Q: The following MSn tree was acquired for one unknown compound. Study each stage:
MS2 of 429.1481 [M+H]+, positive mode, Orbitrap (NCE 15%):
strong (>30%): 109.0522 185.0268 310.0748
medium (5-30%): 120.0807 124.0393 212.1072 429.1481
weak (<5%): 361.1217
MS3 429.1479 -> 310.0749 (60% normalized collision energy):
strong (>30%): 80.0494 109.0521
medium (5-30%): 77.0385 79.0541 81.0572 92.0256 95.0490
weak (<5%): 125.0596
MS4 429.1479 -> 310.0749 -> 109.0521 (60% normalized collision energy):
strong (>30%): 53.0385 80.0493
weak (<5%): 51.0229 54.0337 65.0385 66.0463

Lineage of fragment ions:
C22H25N2O5S+ -(C8H9N)-> C14H16NO5S+ -(C8H9O4S)-> C6H7NO+
{"formula": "C22H24N2O5S", "smiles": "COc1ccc(OC)c(S(=O)(=O)NCC(c2ccco2)N2CCc3ccccc32)c1"}
